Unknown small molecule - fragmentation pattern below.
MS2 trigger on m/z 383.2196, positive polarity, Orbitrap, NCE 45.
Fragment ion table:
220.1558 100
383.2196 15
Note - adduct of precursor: [M+H]+. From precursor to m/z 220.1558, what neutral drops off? C9H9NO2. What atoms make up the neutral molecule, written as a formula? C20H26N6O2. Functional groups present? methoxy; urea; benzene ring; piperazine. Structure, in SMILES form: COc1cccc(CNC(=O)N2CCN(C3=CC4=NC(C)CN4C=N3)CC2)c1. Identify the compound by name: N-[(3-METHOXYPHENYL)METHYL]-4-{2-METHYL-2H,3H-IMIDAZO[1,2-C]PYRIMIDIN-7-YL}PIPERAZINE-1-CARBOXAMIDE.
